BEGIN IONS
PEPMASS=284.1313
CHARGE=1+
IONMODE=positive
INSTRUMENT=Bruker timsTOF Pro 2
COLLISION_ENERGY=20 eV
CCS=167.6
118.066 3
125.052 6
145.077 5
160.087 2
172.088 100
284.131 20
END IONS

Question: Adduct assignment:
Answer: [M+H]+
Question: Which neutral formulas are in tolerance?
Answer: C15H14FN5 (+2.5 ppm), C8H22N5O2PS (+3.0 ppm), C12H18FN5S (-9.4 ppm); 21 CHNOPSFCl formulas within 10 ppm
Question: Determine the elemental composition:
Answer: C15H14FN5
Question: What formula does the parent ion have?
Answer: C15H15FN5+
Question: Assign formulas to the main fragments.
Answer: 172.088 C10H10N3+; 125.052 C6H6FN2+
Question: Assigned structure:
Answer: Cc1cc(CNc2ccc(F)cn2)ccc1-n1cncn1
